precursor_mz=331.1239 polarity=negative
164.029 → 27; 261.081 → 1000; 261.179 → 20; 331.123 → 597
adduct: [M-H]-
candidate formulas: C10H19F3N4O5 (+1.3 ppm), C16H20N4O2S (+1.4 ppm), C11H15F3N8O (-2.8 ppm), C8H19ClF2N8O2 (+7.3 ppm); 63 CHNOPSFCl formulas within 10 ppm
formula: C16H20N4O2S
smiles: CCCC(=O)N1CCCC1C(=O)Nc1cc(-c2cccs2)n[nH]1
instrument: Bruker timsTOF Pro 2
collision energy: 20 eV
ccs: 184.4
